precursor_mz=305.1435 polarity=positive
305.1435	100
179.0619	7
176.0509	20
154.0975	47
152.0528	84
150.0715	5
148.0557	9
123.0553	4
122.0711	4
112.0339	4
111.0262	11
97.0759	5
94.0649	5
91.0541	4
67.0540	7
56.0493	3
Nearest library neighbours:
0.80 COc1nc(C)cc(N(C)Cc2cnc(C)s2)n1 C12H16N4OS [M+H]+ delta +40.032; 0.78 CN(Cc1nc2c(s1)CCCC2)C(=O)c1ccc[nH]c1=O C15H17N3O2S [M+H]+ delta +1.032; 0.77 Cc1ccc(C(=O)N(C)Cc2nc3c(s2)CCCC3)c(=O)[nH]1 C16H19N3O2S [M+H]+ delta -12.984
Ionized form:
[M+H]+
Neutral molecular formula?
C15H20N4OS
Q: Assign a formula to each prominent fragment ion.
154.0975 C7H12N3O+; 152.0528 C8H10NS+; 123.0553 C6H7N2O+; 122.0711 C6H8N3+; 97.0759 C5H9N2+
Identify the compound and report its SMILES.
COc1nc(C)cc(N(C)Cc2nc3c(s2)CCCC3)n1
Instrument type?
Orbitrap ID-X
Energy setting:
NCE 20/45/60 merged
